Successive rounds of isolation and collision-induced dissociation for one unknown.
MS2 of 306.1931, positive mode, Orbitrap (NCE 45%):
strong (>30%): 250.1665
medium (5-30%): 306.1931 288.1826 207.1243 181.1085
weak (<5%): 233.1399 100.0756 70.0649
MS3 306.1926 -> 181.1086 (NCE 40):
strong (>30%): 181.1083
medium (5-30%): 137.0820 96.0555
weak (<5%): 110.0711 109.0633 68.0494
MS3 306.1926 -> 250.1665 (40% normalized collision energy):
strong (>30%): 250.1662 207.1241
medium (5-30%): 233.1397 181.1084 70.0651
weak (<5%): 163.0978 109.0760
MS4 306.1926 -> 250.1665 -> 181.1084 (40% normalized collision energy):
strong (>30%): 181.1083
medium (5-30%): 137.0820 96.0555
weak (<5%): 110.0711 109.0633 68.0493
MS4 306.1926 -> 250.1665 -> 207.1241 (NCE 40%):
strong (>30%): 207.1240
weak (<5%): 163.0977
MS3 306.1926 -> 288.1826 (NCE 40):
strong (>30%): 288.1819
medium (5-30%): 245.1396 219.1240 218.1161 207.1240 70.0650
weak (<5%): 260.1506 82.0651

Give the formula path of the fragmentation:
C15H24N5O2+ -(C7H11NO)-> C8H13N4O+
C15H24N5O2+ -(C3H4O)-> C12H20N5O+ -(C4H7N)-> C8H13N4O+
C15H24N5O2+ -(C3H4O)-> C12H20N5O+ -(C2H5N)-> C10H15N4O+
C15H24N5O2+ -(H2O)-> C15H22N5O+
What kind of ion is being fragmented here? [M+H]+
What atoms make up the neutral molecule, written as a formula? C15H23N5O2
Propose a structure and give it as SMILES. C1CN(c2cnnc(N3CCN(C(=O)CC)CC3)c2)CCO1
